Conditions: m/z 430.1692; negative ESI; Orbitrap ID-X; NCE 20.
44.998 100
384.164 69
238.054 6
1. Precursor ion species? [M+HCOO]-
2. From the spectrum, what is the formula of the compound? C22H27NO3S
3. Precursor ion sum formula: C23H28NO5S-
4. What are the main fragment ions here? 384.164 C22H26NO3S-, 238.054 C11H12NO3S-
5. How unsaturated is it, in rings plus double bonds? 10
6. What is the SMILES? CCS(=O)(=O)c1ccc(C(C)NC(=O)C2(c3cccc(C)c3)CCC2)cc1
